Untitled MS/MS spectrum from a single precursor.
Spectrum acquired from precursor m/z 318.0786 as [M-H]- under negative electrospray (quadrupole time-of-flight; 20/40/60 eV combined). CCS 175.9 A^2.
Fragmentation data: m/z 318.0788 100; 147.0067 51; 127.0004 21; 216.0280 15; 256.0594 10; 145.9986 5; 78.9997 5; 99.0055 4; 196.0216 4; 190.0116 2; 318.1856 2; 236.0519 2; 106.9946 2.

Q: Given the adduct [M-H]-, what is the neutral mass? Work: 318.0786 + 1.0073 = 319.0859 Da.
Of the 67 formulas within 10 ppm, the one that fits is C14H16F3NO2S (+1.5 ppm, RDBE 6).
Given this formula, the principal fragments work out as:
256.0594 C12H9F3NO2-, loss of C2H6S
216.0280 C9H5F3NO2-, loss of C5H10S
196.0216 C9H4F2NO2-, loss of C5H11FS
147.0067 C6H2F3O-, loss of C8H13NOS
145.9986 C6HF3O-, loss of C8H14NOS
127.0004 C6HF2O-, loss of C8H14FNOS
99.0055 C5HF2-, loss of C9H14FNO2S
Solution: N-[3-(ethylsulfanyl)cyclopentyl]-2,4,5-trifluoro-3-hydroxybenzamide (C14H16F3NO2S), SMILES c1(F)c(F)cc(C(=O)NC2CCC(SCC)C2)c(F)c1O.
